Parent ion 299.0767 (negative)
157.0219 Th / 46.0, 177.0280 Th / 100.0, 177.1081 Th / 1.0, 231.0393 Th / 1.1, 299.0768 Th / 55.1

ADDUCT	[M-H]-
FORMULA	C12H11F3N4O2
SMILES	CC(C(=O)Nc1cc(C(F)(F)F)c[nH]c1=O)n1ccnc1
NAME	2-(1H-imidazol-1-yl)-N-[2-oxo-5-(trifluoromethyl)-1,2-dihydropyridin-3-yl]propanamide
INSTRUMENT	Bruker timsTOF Pro 2
COLLISION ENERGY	20/40/60 eV combined
CCS	163.4
